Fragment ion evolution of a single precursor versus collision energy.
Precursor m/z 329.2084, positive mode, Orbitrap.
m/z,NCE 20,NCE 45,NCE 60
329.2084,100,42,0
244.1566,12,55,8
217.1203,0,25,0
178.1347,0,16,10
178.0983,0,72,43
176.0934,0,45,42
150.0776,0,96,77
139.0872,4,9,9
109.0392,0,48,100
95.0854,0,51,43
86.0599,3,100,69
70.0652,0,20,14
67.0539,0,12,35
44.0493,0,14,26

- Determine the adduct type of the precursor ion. [M+H]+
- Dominant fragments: 244.1566 C13H18N5+, 217.1203 C10H13N6+, 176.0934 C8H10N5+, 150.0776 C6H8N5+, 95.0854 C7H11+, 86.0599 C4H8NO+, 70.0652 C4H8N+, 67.0539 C5H7+
- Proposed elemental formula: C17H24N6O
- Structure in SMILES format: CC(=O)N1CCN(c2ncnc3c2cnn3C)CC12CCCCC2
- Name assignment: 1-(4-{1-methyl-1H-pyrazolo[3,4-d]pyrimidin-4-yl}-1,4-diazaspiro[5.5]undecan-1-yl)ethan-1-one
